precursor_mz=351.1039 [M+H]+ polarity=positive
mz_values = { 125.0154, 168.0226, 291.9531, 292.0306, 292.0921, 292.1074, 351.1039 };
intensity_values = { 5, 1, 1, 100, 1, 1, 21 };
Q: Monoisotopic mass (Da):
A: 350.0968
Q: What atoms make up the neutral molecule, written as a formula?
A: C16H19ClN4OS
Q: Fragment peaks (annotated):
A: 292.0306 C13H11ClN3OS+; 125.0154 C7H6Cl+
Q: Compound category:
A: Thioethers / Aryl thioethers
Q: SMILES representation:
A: CCCNC(=O)CSc1cc(NCc2ccc(Cl)cc2)ncn1
Q: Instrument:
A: Orbitrap ID-X
Q: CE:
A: NCE 20
